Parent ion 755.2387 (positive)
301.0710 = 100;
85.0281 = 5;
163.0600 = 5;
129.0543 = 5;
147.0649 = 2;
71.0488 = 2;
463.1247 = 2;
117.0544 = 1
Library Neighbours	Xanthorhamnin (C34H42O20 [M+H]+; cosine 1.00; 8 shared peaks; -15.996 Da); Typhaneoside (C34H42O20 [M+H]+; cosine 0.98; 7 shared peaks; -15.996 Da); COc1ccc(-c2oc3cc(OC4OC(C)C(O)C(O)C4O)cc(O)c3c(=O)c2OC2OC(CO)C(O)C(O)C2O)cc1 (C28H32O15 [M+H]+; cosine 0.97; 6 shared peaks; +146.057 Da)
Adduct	[M+H]+
Formula	C34H42O19
Smiles	COc1cc(O)c2c(=O)c(OC3OC(COC4OC(C)C(O)C(OC5OC(C)C(O)C(O)C5O)C4O)C(O)C(O)C3O)c(-c3ccc(O)cc3)oc2c1
Name	Catharticin
Reported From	Rhamnus thymifolius, Rhamnus disperma, Rhamnus cathartica
Instrument	Orbitrap ID-X
Collision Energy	NCE 20
